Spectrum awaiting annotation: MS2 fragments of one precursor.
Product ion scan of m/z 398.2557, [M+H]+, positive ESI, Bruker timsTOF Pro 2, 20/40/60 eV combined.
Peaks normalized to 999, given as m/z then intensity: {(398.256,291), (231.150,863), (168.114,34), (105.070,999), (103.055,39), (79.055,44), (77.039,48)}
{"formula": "C22H31N5O2", "smiles": "Cc1noc(C2CCN(C(=O)NC3CCN(Cc4ccccc4C)CC3)CC2)n1"}
